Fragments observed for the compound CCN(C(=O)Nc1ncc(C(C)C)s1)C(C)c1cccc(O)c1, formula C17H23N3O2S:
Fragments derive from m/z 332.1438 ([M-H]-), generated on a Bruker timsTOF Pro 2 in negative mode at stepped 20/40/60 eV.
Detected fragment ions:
strong (>30%): 164.1083 [C10H14NO-]
medium (5-30%): 119.0500 [C8H7O-] 120.0541
weak (<5%): 332.1442 [C17H22N3O2S-] 97.9946 [C3H2N2S-] 141.0489 [C6H9N2S-]
Ion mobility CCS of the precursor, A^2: 186.9
